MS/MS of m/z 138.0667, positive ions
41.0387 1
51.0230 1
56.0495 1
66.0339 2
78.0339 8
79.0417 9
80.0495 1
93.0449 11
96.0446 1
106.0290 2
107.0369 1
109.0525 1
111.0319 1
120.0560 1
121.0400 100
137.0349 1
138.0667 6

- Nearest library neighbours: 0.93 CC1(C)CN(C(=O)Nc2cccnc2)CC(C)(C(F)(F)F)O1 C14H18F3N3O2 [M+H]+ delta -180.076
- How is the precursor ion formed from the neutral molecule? [M+H]+
- Possible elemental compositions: C6H7N3O (+3.7 ppm), C3H8FN3O2 (-4.6 ppm)
- Give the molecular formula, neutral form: C6H7N3O
- Instrument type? Orbitrap ID-X
- Which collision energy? NCE 30%
